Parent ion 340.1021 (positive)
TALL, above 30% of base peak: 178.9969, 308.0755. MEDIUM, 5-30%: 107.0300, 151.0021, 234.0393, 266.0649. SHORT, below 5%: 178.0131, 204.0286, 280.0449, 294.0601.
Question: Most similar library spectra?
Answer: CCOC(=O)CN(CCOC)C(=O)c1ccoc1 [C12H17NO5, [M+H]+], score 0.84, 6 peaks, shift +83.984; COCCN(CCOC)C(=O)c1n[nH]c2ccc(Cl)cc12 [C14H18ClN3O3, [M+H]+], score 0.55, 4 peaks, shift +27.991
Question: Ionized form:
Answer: [M+H]+
Question: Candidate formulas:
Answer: C16H18FNO4S (+2.3 ppm), C11H16ClF6N3 (+3.3 ppm), C11H21N3O5S2 (+7.6 ppm), C13H18N5O2PS (+8.7 ppm), C9H10F5N9 (-9.2 ppm); 74 CHNOPSFCl formulas within 10 ppm
Question: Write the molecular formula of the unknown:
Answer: C16H18FNO4S
Question: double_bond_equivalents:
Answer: 8
Question: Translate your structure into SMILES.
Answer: CCOC(=O)C(CCOC)NC(=O)c1cc2cc(F)ccc2s1
Question: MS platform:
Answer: Bruker timsTOF Pro 2
Question: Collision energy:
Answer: 20/40/60 eV combined
Question: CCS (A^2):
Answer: 178.0
